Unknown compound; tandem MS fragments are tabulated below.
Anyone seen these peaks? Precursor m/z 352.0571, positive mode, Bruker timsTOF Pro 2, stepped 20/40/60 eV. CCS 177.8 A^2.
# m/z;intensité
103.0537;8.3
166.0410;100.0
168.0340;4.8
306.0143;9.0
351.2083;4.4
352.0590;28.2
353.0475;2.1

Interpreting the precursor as [M+Na]+ gives M = 352.0571 - 22.9892, i.e. 329.0679 Da.
Taking C13H16FN3O2S2 from the 82 candidates at 10 ppm (+3.3 ppm error, RDBE 7).
Top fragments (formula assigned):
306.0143 C11H10FN3NaOS2+, loss of C2H6O
166.0410 C5H9N3NaS+, loss of C8H7FO2S
103.0537 C8H7+, loss of C5H9FN3NaO2S2
Verdict: CC(c1ccccc1F)S(=O)(=O)Cc1nsc(N(C)C)n1 (formula C13H16FN3O2S2).
